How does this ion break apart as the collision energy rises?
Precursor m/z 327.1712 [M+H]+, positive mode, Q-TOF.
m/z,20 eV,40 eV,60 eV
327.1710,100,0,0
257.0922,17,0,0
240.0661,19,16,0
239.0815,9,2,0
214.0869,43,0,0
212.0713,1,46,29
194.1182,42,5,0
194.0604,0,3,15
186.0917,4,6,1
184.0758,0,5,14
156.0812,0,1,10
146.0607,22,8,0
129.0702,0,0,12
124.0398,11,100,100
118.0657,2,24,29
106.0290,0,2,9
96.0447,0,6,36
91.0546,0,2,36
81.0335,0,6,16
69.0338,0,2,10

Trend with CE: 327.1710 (C19H23N2O3+) dominant early, 124.0398 (C6H6NO2+) dominant late.
Question: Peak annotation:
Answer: 257.0922 C14H13N2O3+, 240.0661 C14H10NO3+, 214.0869 C13H12NO2+, 212.0713 C13H10NO2+, 194.1182 C11H16NO2+, 194.0604 C13H8NO+, 184.0758 C12H10NO+, 156.0812 C11H10N+
Question: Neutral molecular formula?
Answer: C19H22N2O3
Question: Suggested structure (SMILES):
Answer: CC(C)C(C)NC(=O)c1occc1CN1C(=O)Cc2ccccc21
